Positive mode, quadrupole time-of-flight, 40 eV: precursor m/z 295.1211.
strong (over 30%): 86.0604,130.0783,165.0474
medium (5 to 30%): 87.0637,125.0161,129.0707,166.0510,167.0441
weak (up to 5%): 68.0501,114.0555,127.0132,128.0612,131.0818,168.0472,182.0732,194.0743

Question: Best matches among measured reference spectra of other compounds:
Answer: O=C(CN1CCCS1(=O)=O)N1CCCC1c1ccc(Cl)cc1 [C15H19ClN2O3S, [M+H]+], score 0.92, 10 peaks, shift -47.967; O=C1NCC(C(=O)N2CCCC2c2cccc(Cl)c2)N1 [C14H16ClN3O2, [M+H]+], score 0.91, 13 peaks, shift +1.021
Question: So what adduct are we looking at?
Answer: [M+H]+
Question: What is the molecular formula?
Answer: C15H19ClN2O2
Question: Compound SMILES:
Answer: O=C(C1CNCCO1)N1CCCC1c1ccc(Cl)cc1
